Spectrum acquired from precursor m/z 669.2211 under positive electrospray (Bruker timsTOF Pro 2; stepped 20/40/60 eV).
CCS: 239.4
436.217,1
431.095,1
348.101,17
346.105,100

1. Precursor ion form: [2M+Na]+
2. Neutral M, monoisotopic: 323.1149
3. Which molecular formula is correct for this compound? C14H18ClN5O2
4. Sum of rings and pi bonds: 8
